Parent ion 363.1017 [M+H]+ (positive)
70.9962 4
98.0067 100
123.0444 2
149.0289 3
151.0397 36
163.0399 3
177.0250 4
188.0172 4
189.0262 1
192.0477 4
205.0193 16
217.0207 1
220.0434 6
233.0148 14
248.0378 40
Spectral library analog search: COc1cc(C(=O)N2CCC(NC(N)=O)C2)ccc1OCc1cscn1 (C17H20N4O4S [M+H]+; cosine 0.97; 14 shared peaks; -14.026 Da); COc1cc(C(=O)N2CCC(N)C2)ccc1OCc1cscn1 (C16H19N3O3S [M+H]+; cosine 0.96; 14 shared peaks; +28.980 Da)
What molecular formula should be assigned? C17H18N2O5S
Main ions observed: 248.0378 C12H10NO3S+, 220.0434 C11H10NO2S+, 205.0193 C10H7NO2S+, 151.0397 C8H7O3+, 98.0067 C4H4NS+
Tentative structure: COc1cc(C(=O)N2CCCC2C(=O)O)ccc1OCc1cscn1
Which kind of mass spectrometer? Bruker timsTOF Pro 2
Collision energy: 40 eV
CCS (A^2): 182.9
